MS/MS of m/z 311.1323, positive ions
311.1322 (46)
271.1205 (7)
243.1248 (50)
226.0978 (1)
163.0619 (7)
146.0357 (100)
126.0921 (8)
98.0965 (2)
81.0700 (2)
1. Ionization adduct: [M+H]+
2. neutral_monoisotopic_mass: 310.1241
3. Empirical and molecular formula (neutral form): C14H16F2N4O2
4. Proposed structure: O=C(NC1CCCCC1OC(F)F)c1cnn2ncccc12
5. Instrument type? Bruker timsTOF Pro 2
6. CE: 20 eV
7. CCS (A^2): 169.1
